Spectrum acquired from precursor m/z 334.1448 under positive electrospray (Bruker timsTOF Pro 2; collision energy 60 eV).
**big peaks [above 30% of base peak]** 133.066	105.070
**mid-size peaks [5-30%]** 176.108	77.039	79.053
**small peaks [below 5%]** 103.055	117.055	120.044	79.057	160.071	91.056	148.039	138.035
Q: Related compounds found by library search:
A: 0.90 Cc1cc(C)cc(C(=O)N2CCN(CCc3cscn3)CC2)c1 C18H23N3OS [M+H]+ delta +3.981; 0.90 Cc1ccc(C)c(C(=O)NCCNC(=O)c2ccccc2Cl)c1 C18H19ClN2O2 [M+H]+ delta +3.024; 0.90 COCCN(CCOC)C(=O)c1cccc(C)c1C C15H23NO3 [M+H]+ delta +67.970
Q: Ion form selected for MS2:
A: [M+Na]+
Q: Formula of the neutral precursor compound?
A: C16H25NO3S
Q: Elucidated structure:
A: Cc1cccc(C(=O)N(CCS(C)(=O)=O)C(C)(C)C)c1C
Q: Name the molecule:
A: N-tert-butyl-N-(2-methanesulfonylethyl)-2,3-dimethylbenzamide
